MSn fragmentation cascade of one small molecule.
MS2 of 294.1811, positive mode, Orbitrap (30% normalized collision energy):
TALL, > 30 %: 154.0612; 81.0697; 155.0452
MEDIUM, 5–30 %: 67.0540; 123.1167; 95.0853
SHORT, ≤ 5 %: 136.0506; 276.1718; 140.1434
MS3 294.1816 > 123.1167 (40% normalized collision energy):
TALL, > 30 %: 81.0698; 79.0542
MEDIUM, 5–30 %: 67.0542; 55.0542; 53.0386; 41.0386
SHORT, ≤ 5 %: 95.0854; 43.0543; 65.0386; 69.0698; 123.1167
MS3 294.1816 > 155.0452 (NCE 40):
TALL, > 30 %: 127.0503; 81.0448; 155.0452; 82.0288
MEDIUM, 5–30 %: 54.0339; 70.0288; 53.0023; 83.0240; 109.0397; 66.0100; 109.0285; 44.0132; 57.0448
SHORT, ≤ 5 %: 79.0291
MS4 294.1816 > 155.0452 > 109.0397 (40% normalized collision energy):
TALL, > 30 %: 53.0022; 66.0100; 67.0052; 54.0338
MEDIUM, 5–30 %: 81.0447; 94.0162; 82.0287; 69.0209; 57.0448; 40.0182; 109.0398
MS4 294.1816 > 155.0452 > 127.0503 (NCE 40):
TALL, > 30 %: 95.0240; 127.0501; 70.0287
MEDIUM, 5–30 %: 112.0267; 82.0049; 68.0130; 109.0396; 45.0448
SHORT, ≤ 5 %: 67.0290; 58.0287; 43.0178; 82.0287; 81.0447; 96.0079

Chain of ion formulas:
C15H24N3O3+ -(C6H9N3O3)-> C9H15+
ADDUCT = [M+H]+
FORMULA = C15H23N3O3
SMILES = COc1ccc(C(=O)NC(CCO)C2CCCCC2)nn1
